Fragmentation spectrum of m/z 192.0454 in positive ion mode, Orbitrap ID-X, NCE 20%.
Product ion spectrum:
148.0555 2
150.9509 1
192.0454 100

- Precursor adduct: [M+H]+
- Empirical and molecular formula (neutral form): C10H6FNO2
- Putative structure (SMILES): O=C(O)c1c(F)ccc2ccncc12
